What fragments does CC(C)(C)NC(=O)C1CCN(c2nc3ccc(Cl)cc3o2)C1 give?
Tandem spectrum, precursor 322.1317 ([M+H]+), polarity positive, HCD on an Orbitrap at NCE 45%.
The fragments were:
322.1318 <2%> C16H21ClN3O2+ / 266.0695 <28%> C12H13ClN3O2+ / 249.0428 <100%> C12H10ClN2O2+ / 231.0322 <20%> C12H8ClN2O+ / 221.0480 <4%> C11H10ClN2O+ / 57.0698 <22%> C4H9+
